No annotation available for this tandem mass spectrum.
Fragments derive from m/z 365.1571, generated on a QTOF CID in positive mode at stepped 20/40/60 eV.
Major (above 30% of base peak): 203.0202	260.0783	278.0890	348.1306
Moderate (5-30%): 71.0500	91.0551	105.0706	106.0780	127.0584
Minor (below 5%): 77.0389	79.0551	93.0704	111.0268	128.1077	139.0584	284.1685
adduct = [M+NH4]+
formula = C15H25NO4S2
name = 5-tert-butyl-N-[1-(oxolan-3-yloxy)propan-2-yl]thiophene-2-sulfonamide
smiles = CC(COC1CCOC1)NS(=O)(=O)c1ccc(C(C)(C)C)s1
